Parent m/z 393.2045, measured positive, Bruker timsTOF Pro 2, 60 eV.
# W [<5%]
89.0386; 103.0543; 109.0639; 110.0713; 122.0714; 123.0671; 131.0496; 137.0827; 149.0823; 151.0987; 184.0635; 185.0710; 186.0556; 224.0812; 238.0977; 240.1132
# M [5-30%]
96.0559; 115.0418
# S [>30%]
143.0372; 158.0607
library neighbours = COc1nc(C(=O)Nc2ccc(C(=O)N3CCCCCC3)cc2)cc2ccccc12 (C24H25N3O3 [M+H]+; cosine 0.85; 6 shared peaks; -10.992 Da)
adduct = [M+H]+
formula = C21H24N6O2
precursor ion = C21H25N6O2+
groups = amide, methoxy, tertiary amine, benzene ring, pyridine, pyrrolidine, pyrimidine
smiles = COc1nc(C(=O)N2CCC(N(C)Cc3nccc(N)n3)C2)cc2ccccc12
